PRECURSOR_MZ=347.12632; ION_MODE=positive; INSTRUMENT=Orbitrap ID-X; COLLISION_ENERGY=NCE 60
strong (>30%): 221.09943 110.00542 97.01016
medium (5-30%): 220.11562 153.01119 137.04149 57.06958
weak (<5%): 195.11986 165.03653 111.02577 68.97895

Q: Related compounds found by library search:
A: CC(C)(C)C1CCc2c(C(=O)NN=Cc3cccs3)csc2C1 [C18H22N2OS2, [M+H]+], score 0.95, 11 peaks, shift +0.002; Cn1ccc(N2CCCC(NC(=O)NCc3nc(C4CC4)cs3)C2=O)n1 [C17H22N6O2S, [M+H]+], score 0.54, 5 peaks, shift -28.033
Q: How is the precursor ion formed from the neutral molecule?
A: [M+H]+
Q: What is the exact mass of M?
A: 346.1197
Q: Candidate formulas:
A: C12H24F2N2O3S2 (-1.7 ppm), C17H19ClN4O2 (-1.8 ppm), C15H23O7P (+2.6 ppm), C18H14N6O2 (+3.5 ppm); 45 CHNOPSFCl formulas within 5 ppm
Q: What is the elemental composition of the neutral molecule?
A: C17H19ClN4O2
Q: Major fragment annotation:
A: 57.06958 C4H9+
Q: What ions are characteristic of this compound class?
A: 57.06958 = butyl cation
Q: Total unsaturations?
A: 10
Q: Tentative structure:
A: O=C(COc1ccc(Cl)cc1)Nc1cc(N2CCCCC2)ncn1
